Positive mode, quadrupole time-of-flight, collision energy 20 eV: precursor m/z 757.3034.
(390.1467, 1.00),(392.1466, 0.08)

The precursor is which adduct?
[2M+Na]+
Formula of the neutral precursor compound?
C17H25N3O4S
